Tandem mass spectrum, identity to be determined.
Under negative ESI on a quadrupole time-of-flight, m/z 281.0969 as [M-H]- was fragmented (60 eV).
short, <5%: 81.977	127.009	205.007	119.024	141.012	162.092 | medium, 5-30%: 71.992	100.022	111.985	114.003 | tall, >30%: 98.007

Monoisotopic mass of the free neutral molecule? 282.1038
Formula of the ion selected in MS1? C13H17N2O3S-
MS2 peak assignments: 114.003 C4H4NOS-, 111.985 C4H2NOS-, 100.022 C4H6NS-, 98.007 C4H4NS-
Assign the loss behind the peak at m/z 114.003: C9H13NO2
Assigned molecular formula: C13H18N2O3S
Sum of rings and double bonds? 6
Functional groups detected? carboxylic acid; amide
Inferred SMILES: Cc1nscc1C(=O)NC1(C(=O)O)CCCCCC1
